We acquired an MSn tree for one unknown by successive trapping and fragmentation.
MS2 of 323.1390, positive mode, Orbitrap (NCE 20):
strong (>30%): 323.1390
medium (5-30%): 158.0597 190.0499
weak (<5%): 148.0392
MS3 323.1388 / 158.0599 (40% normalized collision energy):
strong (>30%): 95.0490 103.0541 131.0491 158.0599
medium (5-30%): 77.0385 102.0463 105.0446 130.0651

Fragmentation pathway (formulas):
C19H19N2O3+, minus C9H11NO2 gives C10H8NO+
Adduct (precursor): [M+H]+
Molecular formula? C19H18N2O3
SMILES: O=C(Cc1ccccc1OC)NCc1ccc(-c2ccco2)nc1
